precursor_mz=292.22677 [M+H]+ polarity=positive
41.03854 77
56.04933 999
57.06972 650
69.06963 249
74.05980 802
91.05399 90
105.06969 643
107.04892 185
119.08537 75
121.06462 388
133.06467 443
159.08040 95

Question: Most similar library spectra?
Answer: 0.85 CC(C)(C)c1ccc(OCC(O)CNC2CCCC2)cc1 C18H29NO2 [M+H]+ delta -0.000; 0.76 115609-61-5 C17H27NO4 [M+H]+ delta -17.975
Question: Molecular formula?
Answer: C18H29NO2
Question: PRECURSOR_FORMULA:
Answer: C18H30NO2+
Question: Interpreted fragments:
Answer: 133.06467 C9H9O+, 105.06969 C8H9+, 74.05980 C3H8NO+, 57.06972 C4H9+, 56.04933 C3H6N+
Question: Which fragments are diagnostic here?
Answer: 91.05399 = benzyl/tropylium, 57.06972 = butyl cation
Question: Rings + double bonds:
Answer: 5
Question: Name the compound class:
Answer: Phenol ethers
Question: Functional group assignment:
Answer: alcohol, secondary amine, benzene ring
Question: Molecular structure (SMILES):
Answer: CC(C)(C)NCC(O)COc1ccccc1C1CCCC1
Question: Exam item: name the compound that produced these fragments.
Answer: penbutolol
Question: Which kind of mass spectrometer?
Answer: Orbitrap ID-X
Question: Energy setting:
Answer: 60% (normalized)
